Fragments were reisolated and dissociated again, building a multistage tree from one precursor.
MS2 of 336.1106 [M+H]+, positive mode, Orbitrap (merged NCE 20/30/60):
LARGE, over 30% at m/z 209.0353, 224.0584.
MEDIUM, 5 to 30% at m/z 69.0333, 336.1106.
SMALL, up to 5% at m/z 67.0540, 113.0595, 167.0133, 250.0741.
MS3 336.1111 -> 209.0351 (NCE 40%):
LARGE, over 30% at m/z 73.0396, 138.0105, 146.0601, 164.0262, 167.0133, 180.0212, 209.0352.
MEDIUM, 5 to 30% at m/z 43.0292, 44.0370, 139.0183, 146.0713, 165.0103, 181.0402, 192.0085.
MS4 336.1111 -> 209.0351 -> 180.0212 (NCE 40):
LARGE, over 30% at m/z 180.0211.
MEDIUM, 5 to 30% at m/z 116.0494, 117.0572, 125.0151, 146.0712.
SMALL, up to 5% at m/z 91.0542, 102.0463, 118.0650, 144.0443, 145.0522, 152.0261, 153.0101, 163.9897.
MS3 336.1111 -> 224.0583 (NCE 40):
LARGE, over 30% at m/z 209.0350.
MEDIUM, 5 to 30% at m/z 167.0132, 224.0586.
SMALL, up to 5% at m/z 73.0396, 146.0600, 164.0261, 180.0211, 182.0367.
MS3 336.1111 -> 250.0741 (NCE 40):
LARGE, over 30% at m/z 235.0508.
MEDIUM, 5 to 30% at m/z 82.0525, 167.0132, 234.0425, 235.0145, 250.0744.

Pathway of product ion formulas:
C16H19ClN3O3+ -(C4H14ClNO)-> C12H5N2O2+ -(HN2)-> C12H4O2+
C16H19ClN3O3+ -(C6H8O2)-> C10H11ClN3O+
C16H19ClN3O3+ -(C4H6O2)-> C12H13ClN3O+
1. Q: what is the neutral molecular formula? C16H18ClN3O3
2. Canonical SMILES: C1COCC1CC(=O)Nc1cc(-c2cc(Cl)ccc2OC)[nH]n1
